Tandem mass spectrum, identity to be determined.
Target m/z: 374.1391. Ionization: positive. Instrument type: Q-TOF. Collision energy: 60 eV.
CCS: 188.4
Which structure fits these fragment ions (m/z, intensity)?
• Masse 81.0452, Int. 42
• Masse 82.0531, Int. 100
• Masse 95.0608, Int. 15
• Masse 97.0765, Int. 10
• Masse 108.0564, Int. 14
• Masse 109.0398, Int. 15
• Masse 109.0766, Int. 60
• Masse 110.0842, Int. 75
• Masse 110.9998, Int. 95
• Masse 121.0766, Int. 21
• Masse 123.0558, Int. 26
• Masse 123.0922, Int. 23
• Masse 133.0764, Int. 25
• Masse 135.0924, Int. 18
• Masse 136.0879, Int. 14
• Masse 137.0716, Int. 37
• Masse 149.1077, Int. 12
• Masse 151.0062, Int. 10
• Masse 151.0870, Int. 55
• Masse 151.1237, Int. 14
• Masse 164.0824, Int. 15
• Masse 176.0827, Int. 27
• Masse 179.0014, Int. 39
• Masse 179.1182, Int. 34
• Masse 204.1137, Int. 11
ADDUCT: [M+H]+
FORMULA: C18H20ClN5O2
NAME: 3-(3-chlorophenyl)-N-[(2S,3S)-2-(1-ethyl-1H-imidazol-2-yl)oxan-3-yl]-1,2,4-oxadiazol-5-amine
SMILES: C1(c2nccn2CC)OCCCC1Nc1nc(-c2cccc(Cl)c2)no1
